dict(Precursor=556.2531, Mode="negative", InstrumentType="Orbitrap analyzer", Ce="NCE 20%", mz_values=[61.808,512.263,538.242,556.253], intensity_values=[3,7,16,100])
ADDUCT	[M-H]-
NEUTRAL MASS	557.2625
FORMULA	C30H39NO9
CLASS	Amino acids, peptides, and analogues
SMILES	CC(=O)OC1CCC2(C)C(CCC(C)C23Cc2c(O)cc4c(c2O3)CN(C(CCC(=O)O)C(=O)O)C4=O)C1(C)C
